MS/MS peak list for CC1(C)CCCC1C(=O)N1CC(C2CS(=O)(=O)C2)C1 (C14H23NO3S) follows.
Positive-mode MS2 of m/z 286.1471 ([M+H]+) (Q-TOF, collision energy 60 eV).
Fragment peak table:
| m/z | rel. int. | ion |
|---|---|---|
| 77.0392 | 429 | C6H5+ |
| 79.0551 | 999 | C6H7+ |
| 80.0501 | 112 | C5H6N+ |
| 81.0571 | 77 | C5H7N+ |
| 81.0702 | 319 | C6H9+ |
| 82.0654 | 185 | C5H8N+ |
| 83.0858 | 62 | C6H11+ |
| 84.0446 | 117 | C4H6NO+ |
| 91.0552 | 261 | C7H7+ |
| 94.0661 | 176 | C6H8N+ |
| 95.0865 | 119 | C7H11+ |
| 96.0818 | 82 | C6H10N+ |
| 97.1029 | 176 | C7H13+ |
| 98.0601 | 148 | C5H8NO+ |
| 98.0966 | 94 | C6H12N+ |
| 105.0707 | 88 | C8H9+ |
| 109.1016 | 66 | C8H13+ |
| 110.0604 | 103 | C6H8NO+ |
| 112.0770 | 66 | C6H10NO+ |
| 152.1086 | 62 | C9H14NO+ |
CCS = 168.4
